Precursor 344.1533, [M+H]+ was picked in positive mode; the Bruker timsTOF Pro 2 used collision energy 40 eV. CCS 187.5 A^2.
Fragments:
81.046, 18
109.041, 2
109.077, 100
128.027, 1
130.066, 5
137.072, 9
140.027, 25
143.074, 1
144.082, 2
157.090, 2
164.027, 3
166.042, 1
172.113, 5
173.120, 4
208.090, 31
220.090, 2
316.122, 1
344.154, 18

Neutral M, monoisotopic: 343.1451
Elemental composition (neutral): C19H22ClN3O
Predicted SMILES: CCn1cc(CC(=O)N2CC3(CCCC3)c3cccc(Cl)c32)cn1
